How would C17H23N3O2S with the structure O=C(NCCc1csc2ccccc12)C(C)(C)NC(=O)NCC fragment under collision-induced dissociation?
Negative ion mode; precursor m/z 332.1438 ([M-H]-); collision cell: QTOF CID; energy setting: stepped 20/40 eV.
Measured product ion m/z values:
261.117 [14]
261.109 [100] [C14H17N2OS-]
148.025 [2]
147.031 [14]
147.027 [17] [C9H7S-]
101.074 [5] [C4H9N2O-]
